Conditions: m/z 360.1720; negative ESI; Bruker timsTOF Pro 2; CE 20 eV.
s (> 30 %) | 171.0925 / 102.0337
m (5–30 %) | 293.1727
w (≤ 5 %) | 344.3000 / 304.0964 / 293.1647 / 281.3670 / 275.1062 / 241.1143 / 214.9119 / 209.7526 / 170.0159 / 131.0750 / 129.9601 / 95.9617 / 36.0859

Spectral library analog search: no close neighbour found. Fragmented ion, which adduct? [M-H]-. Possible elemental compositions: C22H23N3O2 (+0.7 ppm), C15H20FN9O (+5.0 ppm), C20H22F3N3 (+7.5 ppm), C18H29ClFNO3 (-7.5 ppm), C11H29ClFN7OS (-9.4 ppm); 56 CHNOPSFCl formulas within 10 ppm. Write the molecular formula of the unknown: C22H23N3O2. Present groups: nitrile, urea, benzene ring. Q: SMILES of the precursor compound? C=CCN(Cc1cccc(C#N)c1)C(=O)NC1CC(C)Oc2ccccc21.
